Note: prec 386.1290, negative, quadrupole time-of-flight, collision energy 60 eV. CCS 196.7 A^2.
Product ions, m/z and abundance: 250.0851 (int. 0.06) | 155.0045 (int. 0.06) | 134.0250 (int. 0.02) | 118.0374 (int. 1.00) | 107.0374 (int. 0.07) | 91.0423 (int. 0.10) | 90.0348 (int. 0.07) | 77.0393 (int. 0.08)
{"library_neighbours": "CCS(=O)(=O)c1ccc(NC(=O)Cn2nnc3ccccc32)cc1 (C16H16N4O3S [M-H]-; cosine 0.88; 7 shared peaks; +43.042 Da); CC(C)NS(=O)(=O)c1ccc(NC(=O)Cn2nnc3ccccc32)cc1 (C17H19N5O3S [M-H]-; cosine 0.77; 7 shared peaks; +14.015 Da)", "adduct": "[M-H]-", "neutral_mass": "387.1365", "formula": "C18H21N5O3S", "name": "2-(1H-1,2,3-benzotriazol-1-yl)-N-{4-[methyl(propan-2-yl)sulfamoyl]phenyl}acetamide", "smiles": "CC(C)N(C)S(=O)(=O)c1ccc(NC(=O)Cn2nnc3ccccc32)cc1"}
